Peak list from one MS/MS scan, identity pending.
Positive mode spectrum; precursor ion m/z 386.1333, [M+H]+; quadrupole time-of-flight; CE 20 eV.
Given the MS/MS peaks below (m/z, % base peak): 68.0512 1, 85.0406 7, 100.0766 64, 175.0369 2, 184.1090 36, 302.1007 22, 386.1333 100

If [M+H]+ is correct, the neutral compound is 386.1333 - 1.0073 = 385.1260 Da.
Of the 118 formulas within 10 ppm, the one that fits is C17H18F3N3O4 (+2.8 ppm, RDBE 9).
Assign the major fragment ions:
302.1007 C14H15F3NO3+, loss of C3H4N2O
100.0766 C5H10NO+, loss of C12H9F3N2O3
85.0406 C3H5N2O+, loss of C14H14F3NO3
Rough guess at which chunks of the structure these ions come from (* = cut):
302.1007 *C1CC(OC)CN1C(=O)Cc1ccc(OC(F)(F)F)cc1
100.0766 *C1CC(OC)CN1*
85.0406 *c1nnc(C)o1
Best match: COC1CC(c2nnc(C)o2)N(C(=O)Cc2ccc(OC(F)(F)F)cc2)C1 [C17H18F3N3O4]
